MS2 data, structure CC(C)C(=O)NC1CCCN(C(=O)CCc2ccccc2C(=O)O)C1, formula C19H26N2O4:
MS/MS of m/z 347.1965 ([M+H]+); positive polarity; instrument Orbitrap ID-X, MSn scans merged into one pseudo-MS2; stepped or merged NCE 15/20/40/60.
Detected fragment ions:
mzs = { 154.123, 84.081, 329.186, 171.149, 131.049, 347.196, 103.054, 56.049, 43.054, 41.039, 259.144, 177.055, 260.128, 149.060 };
intensities = { 100, 66, 56, 21, 17, 12, 7, 4, 4, 3, 3, 2, 2, 2 };
